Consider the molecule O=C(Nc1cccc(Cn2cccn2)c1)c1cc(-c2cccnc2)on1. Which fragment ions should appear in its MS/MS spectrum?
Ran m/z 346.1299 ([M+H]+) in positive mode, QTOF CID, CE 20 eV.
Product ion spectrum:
s (over 30%): 278.0928 [C16H12N3O2+]
m (5 to 30%): 248.0822 [C15H10N3O+], 249.0900, 250.0963 [C15H12N3O+], 346.1296 [C19H16N5O2+]
Collision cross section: 185.2
